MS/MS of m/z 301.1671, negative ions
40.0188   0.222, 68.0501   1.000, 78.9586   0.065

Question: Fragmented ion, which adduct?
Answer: [M-H]-
Question: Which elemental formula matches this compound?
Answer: C16H22N4O2
Question: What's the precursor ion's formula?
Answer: C16H21N4O2-
Question: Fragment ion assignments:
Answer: 40.0188 C2H2N-
Question: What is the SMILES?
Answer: CCn1nncc1C(=O)NC(C)c1ccc(OC(C)C)cc1
Question: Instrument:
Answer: Orbitrap ID-X
Question: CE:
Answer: NCE 60
